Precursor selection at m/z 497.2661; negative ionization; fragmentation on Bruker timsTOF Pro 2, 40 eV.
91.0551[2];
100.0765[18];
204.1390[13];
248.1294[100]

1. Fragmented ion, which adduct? [2M-H]-
2. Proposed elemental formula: C14H19NO3
3. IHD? 6
4. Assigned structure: CCC(C)C(=O)NCCc1cccc(C(=O)O)c1
